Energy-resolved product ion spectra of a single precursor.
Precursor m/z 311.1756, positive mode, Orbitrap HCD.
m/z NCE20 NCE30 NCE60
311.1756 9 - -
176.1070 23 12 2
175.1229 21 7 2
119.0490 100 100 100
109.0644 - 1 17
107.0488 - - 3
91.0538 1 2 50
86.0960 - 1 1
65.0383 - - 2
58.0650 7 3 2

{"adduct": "[M+H]+", "formula": "C19H22N2O2", "smiles": "Cc1ccccc1C(=O)NCC(C)NC(=O)c1ccccc1C"}
